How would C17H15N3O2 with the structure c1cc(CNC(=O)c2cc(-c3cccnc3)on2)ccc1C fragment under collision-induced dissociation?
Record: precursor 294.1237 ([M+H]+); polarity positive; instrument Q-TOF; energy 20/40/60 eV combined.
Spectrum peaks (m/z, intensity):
m/e: 294.1245,147.0564,129.0456,119.0611,105.0705,105.0455,80.0499,79.0429
RelativeIntensity: 9,100,6,3,5,3,5,10
ann: C17H16N3O2+,C8H7N2O+,C8H5N2+,C7H7N2+,C8H9+,-,C5H6N+,C5H5N+
